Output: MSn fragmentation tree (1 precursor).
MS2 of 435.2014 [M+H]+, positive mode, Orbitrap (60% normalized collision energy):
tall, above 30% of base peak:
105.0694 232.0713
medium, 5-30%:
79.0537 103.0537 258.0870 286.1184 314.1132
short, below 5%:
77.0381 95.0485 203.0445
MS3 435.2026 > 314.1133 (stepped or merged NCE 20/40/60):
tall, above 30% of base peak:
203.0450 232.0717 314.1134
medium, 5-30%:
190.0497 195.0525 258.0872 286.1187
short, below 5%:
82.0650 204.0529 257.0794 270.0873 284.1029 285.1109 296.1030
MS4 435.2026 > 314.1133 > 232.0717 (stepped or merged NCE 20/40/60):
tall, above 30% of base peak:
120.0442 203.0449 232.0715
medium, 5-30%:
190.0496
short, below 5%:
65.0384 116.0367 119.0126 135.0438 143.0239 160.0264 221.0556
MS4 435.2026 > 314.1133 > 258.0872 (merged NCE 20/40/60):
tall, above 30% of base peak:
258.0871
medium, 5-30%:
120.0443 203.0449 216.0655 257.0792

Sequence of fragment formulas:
C24H27N4O4+ -(C8H11N)-> C16H16N3O4+ -(C5H6O)-> C11H10N3O3+
C24H27N4O4+ -(C8H11N)-> C16H16N3O4+ -(C3H4O)-> C13H12N3O3+
- Write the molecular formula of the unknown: C24H26N4O4
- Tentative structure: c12ccc(C(=O)OC)cc1nc(N1CCC(C(N)=O)CC1)n(CCc1ccccc1)c2=O
- What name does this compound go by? METHYL 2-(4-CARBAMOYLPIPERIDIN-1-YL)-4-OXO-3-(2-PHENYLETHYL)-3,4-DIHYDROQUINAZOLINE-7-CARBOXYLATE
